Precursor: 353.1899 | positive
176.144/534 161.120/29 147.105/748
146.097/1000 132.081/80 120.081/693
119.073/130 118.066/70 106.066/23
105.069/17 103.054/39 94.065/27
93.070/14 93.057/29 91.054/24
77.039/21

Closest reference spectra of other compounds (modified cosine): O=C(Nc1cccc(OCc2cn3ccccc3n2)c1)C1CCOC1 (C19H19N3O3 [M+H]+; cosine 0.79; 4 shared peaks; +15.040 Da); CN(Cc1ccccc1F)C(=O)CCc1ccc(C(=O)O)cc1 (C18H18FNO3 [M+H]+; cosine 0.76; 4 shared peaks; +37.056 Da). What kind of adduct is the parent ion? [M+H]+. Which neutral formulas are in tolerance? C18H28N2O3S (+1.6 ppm), C18H25FN2O4 (+7.9 ppm), C14H24N8OS (+9.2 ppm); 46 CHNOPSFCl formulas within 10 ppm. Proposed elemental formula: C18H28N2O3S. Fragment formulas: 147.105 C10H13N+; 146.097 C10H12N+; 120.081 C8H10N+. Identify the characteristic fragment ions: 91.054 = benzyl/tropylium. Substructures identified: amide, sulfone, aniline nitrogen, benzene ring. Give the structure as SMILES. CCC(C)c1ccc(NC(C)C(=O)N(C)C2CCS(=O)(=O)C2)cc1. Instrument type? Bruker timsTOF Pro 2. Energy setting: 60 eV. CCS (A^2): 189.7.
